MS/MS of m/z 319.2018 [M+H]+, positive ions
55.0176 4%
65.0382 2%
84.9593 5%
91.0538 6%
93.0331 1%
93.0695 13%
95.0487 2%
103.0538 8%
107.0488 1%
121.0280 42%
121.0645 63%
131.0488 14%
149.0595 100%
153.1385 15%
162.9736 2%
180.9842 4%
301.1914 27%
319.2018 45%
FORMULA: C18H26N2O3
PRECURSOR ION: C18H27N2O3+
RDBE: 7
SMILES: C1CN(C(=O)c2ccccc2OCC)CCN1CC(O)C1CC1
INSTRUMENT: Orbitrap ID-X
COLLISION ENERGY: merged NCE 20/30/60
